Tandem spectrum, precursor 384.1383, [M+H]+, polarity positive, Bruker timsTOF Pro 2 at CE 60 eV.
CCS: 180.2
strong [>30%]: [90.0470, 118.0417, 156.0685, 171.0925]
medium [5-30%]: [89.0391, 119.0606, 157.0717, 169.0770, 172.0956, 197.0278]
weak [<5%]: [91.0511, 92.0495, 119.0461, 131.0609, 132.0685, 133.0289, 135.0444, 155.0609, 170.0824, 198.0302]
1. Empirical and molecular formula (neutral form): C20H21N3O3S
2. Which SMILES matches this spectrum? CS(=O)(=O)Cc1cccc(C(=O)N2CCCC2c2nc3ccccc3[nH]2)c1
